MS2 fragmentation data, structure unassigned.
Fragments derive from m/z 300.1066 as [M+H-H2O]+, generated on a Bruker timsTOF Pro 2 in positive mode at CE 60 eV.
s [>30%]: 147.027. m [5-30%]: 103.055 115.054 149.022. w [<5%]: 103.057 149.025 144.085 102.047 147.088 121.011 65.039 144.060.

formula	C17H19NO3S
smiles	CN(Cc1csc2ccccc12)C(=O)C1CCC(C(=O)O)C1
